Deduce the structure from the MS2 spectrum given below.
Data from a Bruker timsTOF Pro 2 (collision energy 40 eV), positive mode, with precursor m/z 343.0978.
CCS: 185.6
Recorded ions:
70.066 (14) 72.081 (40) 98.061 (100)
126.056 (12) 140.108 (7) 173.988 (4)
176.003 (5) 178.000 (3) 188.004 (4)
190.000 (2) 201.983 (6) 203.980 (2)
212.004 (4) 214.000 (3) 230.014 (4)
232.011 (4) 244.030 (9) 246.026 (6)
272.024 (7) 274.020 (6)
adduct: [M+H]+
formula: C16H20Cl2N2O2
groups: amide; lactam; benzene ring; aryl chloride
smiles: Cc1c(Cl)cc(NC(=O)C2CCC(=O)N(C(C)C)C2)cc1Cl
